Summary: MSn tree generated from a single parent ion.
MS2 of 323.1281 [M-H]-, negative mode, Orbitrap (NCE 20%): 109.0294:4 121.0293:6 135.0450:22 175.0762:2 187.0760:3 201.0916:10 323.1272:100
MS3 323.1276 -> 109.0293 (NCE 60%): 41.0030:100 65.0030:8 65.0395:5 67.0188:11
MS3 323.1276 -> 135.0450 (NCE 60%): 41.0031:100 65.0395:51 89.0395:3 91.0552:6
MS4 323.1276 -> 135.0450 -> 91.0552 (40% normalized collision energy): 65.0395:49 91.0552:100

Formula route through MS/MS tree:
C20H19O4- -(C14H14O2)-> C6H5O2-
C20H19O4- -(C12H12O2)-> C8H7O2- -(CO2)-> C7H7-
Q: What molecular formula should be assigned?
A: C20H20O4
Q: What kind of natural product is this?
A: Shikimates and Phenylpropanoids / Isoflavonoids
Q: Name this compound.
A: Glabridin
Q: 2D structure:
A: CC1(C)C=Cc2c(ccc3c2OCC(c2ccc(O)cc2O)C3)O1
